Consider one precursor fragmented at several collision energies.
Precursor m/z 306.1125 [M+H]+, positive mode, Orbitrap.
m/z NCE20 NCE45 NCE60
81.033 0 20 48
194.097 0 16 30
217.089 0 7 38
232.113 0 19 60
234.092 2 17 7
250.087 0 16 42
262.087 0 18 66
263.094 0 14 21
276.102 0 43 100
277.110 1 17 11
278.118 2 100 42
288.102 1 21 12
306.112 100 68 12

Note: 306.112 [C19H16NO3+] is the top peak at low CE, replaced by 276.102 [C18H14NO2+] once the energy is high.
Fragment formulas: 288.102 C19H14NO2+; 278.118 C18H16NO2+; 277.110 C18H15NO2+; 276.102 C18H14NO2+; 263.094 C17H13NO2+; 262.087 C17H12NO2+; 250.087 C16H12NO2+; 234.092 C16H12NO+
Formula: C19H15NO3
Annotated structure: O=C(O)c1c2c(nc3ccccc13)C(=Cc1ccco1)CCC2
